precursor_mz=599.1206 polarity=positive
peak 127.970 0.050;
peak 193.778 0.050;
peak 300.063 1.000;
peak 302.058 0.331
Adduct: [2M+H]+. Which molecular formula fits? C13H14ClNO5. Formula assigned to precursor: C26H29Cl2N2O10+. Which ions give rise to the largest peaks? 300.063 C13H15ClNO5+. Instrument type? Bruker timsTOF Pro 2. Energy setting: 20 eV. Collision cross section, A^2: 220.7.
